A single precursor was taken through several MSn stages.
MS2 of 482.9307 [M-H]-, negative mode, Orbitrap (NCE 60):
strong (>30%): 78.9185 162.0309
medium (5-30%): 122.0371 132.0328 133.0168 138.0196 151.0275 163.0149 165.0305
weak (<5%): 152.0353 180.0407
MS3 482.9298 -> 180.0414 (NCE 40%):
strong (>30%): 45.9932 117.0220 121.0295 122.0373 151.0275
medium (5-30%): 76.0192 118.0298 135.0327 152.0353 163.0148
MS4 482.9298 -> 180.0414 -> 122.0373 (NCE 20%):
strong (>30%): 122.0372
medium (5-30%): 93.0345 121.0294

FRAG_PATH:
C16H13Br2N4O4- -(C9H7Br2NO)-> C7H6N3O3-
So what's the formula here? C16H14Br2N4O4. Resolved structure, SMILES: Cc1c(Br)cc(NCC(=O)NN=Cc2cc([N+](=O)[O-])ccc2O)cc1Br. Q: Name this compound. L67.
